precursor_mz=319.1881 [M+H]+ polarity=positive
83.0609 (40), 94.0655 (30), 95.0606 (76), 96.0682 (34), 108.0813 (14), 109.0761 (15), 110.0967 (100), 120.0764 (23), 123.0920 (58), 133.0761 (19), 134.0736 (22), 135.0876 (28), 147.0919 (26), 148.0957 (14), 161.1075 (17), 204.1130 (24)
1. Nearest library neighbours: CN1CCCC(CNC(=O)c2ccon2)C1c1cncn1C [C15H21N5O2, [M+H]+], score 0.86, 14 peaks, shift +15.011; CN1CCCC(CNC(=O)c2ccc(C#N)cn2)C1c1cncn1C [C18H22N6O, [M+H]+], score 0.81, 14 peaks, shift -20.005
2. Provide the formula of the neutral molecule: C15H22N6O2
3. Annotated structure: Cc1nonc1C(=O)NCC1CCCN(C)C1c1cncn1C
4. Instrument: Bruker timsTOF Pro 2
5. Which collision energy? 60 eV
6. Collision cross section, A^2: 178.2
